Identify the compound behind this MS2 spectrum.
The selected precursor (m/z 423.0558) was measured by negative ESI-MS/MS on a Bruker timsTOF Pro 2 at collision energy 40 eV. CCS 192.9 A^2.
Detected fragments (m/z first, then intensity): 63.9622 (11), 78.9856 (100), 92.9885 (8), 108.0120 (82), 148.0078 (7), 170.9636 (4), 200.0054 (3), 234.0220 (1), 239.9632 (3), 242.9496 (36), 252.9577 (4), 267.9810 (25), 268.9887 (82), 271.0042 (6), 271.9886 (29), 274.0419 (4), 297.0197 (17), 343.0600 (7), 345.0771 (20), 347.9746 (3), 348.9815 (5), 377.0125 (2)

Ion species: [M-H]-. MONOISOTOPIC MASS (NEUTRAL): 424.0626. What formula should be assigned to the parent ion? C16H21Cl2N2O5S-. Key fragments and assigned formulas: 271.9886 C11H8Cl2NO3-; 108.0120 C2H6NO2S-; 78.9856 CH3O2S-. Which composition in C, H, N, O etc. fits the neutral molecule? C16H22Cl2N2O5S. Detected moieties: ester, amide, sulfonamide, benzene ring, aryl chloride. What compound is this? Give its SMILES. CCOC(=O)C(c1cc(Cl)cc(Cl)c1)N(CC)C(=O)CN(C)S(C)(=O)=O. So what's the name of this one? ethyl 2-(3,5-dichlorophenyl)-2-[N-ethyl-2-(N-methylmethanesulfonamido)acetamido]acetate.
